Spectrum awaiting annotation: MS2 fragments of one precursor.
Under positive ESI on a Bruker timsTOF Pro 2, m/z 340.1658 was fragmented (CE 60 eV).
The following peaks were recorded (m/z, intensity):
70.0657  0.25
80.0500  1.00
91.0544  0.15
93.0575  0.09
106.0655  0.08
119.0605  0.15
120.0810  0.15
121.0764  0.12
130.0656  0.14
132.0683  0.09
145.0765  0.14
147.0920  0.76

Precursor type [M+H]+; M(neutral) = 340.1658 - 1.0073 = 339.1585 Da.
The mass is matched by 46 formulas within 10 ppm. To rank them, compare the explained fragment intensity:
C19H21N3O3 +0.7 ppm, 100%
C17H23F2N3S +1.3 ppm, 100%
C17H18FN7 -6.6 ppm, 100%
C15H17N9O +8.6 ppm, 100%
C19H21N3O3 or C17H18FN7? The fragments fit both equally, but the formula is C19H21N3O3 (+0.7 ppm, RDBE 11).
Proposed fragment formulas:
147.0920 C9H11N2+, loss of C10H11NO3
145.0765 C9H9N2+, loss of C10H13NO3
120.0810 C8H10N+, loss of C11H12N2O3
119.0605 C7H7N2+, loss of C12H15NO3
91.0544 C7H7+, loss of C12H15N3O3; benzyl/tropylium
80.0500 C5H6N+, loss of C14H16N2O3
70.0657 C4H8N+, loss of C15H14N2O3; pyrrolinium (proline/pyrrolidine immonium)
Rough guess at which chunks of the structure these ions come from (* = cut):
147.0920 *N1CCCC1c1ccncc1
145.0765 *N1CCCC1c1ccncc1
120.0810 *CCC(*)c1ccncc1
80.0500 *c1ccncc1
Everything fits N-[2-(1,3-dioxaindan-5-yl)ethyl]-2-(pyridin-4-yl)pyrrolidine-1-carboxamide, C19H21N3O3, SMILES O=C(NCCc1ccc2c(c1)OCO2)N1CCCC1c1ccncc1.
